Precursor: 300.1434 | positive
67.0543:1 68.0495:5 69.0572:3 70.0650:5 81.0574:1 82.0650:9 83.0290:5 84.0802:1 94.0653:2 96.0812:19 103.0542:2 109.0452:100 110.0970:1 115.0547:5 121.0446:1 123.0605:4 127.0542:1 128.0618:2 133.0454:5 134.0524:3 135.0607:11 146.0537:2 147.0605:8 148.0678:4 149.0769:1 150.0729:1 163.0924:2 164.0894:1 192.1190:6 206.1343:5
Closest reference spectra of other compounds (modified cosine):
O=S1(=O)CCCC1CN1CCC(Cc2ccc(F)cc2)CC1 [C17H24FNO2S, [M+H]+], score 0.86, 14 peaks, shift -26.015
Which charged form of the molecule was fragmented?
[M+H]+
Candidate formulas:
C15H22FNO2S (+2.0 ppm), C12H21ClF3N3 (-5.0 ppm), C15H17N5O2 (-7.0 ppm); 22 CHNOPSFCl formulas within 10 ppm
Elemental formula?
C15H22FNO2S
Which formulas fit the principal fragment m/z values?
135.0607 C9H8F+; 109.0452 C7H6F+; 96.0812 C6H10N+
To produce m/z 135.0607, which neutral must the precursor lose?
C6H15NO2S
What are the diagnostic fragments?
109.0452 = fluorobenzyl
Annotated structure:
Fc1cccc(CC2CCN(CCS(C)(=O)=O)CC2)c1
MS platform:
Bruker timsTOF Pro 2
Which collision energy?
60 eV
Collision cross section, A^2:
173.0
